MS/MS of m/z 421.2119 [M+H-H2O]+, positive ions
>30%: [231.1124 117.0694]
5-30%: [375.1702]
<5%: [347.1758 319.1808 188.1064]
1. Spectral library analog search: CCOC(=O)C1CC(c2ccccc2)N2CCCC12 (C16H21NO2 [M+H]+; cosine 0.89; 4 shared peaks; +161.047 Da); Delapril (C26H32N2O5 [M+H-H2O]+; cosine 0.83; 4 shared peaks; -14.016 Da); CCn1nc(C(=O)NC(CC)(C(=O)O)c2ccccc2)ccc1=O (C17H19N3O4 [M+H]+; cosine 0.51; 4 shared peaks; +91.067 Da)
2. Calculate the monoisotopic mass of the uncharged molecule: 438.2155
3. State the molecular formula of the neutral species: C25H30N2O5
4. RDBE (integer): 12
5. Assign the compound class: Amino acids, peptides, and analogues
6. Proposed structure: CCOC(=O)C(CCc1ccccc1)NC(C)C(=O)N1Cc2ccccc2CC1C(=O)O
7. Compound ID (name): quinapril
8. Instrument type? Orbitrap ID-X
9. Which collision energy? NCE 20
